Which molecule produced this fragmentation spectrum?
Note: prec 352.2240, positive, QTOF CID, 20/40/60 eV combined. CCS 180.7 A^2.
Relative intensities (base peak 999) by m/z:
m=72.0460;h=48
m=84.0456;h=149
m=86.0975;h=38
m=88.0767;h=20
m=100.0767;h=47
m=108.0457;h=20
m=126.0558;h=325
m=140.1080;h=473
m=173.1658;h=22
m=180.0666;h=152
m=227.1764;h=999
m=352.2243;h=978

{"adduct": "[M+H]+", "neutral_mass": "351.2158", "precursor_ion": "C18H30N3O4+", "fragments": "227.1764 C12H23N2O2+; 180.0666 C9H10NO3+; 140.1080 C8H14NO+; 126.0558 C6H8NO2+; 84.0456 C4H6NO+", "diagnostic_ions": "100.0767 = methylene-morpholinium", "formula": "C18H29N3O4", "rdbe": "6", "groups": "amide; phenol; tertiary amine; pyridine; morpholine", "smiles": "Cc1cc(O)cc(=O)n1CCC(=O)NCC(C(C)C)N1CCOCC1"}
